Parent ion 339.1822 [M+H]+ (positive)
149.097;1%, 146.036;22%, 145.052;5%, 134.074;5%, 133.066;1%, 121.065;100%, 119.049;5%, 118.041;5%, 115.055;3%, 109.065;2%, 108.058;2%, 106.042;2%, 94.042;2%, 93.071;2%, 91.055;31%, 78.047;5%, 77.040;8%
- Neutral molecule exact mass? 338.1743
- Formulas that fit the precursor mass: C16H31FO2S2 (-0.1 ppm), C19H22N4O2 (+1.9 ppm), C16H23F5N2 (-9.5 ppm); 39 CHNOPSFCl formulas within 10 ppm
- Which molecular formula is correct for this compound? C19H22N4O2
- Substructure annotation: amide; methoxy; benzene ring; imidazole; pyrimidine
- Which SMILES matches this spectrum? CCN(C(=O)c1cn2cccnc2n1)C(C)Cc1ccc(OC)cc1
- Instrument: Bruker timsTOF Pro 2
- Collision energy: 60 eV
- Collision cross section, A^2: 176.8
